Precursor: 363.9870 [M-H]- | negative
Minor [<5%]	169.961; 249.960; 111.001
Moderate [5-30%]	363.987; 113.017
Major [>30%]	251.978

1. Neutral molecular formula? C13H12BrN5OS
2. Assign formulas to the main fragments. 169.961 C6H5BrN-
3. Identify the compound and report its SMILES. Cc1cn2nc(NCC(=O)Nc3ccc(Br)cc3)sc2n1
4. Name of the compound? N-(4-bromophenyl)-2-({6-methylimidazo[2,1-b][1,3,4]thiadiazol-2-yl}amino)acetamide
5. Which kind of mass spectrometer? Bruker timsTOF Pro 2
6. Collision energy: 20 eV
7. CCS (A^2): 179.6
